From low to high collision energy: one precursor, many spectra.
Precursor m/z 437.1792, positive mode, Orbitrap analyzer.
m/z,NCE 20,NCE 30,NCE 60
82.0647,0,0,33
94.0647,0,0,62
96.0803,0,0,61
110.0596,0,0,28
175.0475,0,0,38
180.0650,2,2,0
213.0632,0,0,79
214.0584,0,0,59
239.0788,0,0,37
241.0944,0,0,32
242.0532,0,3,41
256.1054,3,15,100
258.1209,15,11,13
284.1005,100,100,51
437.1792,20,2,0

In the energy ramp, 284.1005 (C13H13F3N3O+) starts as the base peak and 256.1054 (C12H13F3N3+) ends as it.
ADDUCT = [M+H]+
FRAGMENTS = 284.1005 C13H13F3N3O+; 258.1209 C12H15F3N3+; 256.1054 C12H13F3N3+; 241.0944 C12H12F3N2+; 239.0788 C12H10F3N2+; 213.0632 C10H8F3N2+; 175.0475 C7H6F3N2+; 110.0596 C6H8NO+
FORMULA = C21H23F3N4O3
SMILES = C(F)(F)(F)c1ccc(N2CC3CCN(C(=O)Nc4cccc(OC)c4OC)C3C2)nc1
